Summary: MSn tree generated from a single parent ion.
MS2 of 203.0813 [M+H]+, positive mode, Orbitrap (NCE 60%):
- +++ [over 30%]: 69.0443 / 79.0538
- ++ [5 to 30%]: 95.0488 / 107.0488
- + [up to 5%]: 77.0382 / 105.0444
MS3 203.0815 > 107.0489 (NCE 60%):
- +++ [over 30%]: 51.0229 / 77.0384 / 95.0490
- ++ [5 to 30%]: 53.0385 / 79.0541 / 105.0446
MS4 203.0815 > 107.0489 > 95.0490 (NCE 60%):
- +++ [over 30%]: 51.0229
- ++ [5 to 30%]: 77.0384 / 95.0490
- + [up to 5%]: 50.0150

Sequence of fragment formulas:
C11H11N2O2+ -(C4H4N2O)-> C7H7O+ -(C)-> C6H7O+
Give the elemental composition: C11H10N2O2. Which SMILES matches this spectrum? O=C(O)C(c1ccccc1)n1cccn1.
